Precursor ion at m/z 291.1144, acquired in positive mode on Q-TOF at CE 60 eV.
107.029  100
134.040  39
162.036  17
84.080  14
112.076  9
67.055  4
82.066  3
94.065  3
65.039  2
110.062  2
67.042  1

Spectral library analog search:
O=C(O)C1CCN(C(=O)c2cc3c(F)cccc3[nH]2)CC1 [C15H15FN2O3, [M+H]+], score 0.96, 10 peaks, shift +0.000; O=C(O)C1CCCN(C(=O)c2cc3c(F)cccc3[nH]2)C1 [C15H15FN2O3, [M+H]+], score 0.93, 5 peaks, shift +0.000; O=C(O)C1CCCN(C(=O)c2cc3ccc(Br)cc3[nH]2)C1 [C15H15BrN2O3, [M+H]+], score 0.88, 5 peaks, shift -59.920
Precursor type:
[M+H]+
Formula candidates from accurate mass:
C15H15FN2O3 (+1.6 ppm), C11H19F4O2P (+4.3 ppm), C10H16ClFN6O (+4.5 ppm), C13H15ClN6 (+8.4 ppm), C10H21F3N2S2 (-9.3 ppm); 41 CHNOPSFCl formulas within 10 ppm
Molecular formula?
C15H15FN2O3
Which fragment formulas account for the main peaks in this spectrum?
162.036 C9H5FNO+; 134.040 C8H5FN+; 112.076 C6H10NO+; 84.080 C5H10N+; 67.055 C5H7+
Give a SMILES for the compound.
O=C(c1cc2cc(F)ccc2[nH]1)N1CCC(C(=O)O)CC1
